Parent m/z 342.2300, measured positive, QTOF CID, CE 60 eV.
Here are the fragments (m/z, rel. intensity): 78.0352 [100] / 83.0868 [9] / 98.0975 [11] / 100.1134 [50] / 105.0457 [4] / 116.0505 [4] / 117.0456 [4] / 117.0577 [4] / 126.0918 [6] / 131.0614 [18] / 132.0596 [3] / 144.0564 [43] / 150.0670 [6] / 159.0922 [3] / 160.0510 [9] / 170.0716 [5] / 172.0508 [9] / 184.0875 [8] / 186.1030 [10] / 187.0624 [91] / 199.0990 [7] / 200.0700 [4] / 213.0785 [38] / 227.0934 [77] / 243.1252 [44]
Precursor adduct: [M+H]+
Which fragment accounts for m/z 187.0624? C9H7N4O+
Suggest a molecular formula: C19H27N5O
Propose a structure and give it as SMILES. CC1CCCCN1C(=O)Nc1cc(C(C)(C)C)nn1-c1ccccn1
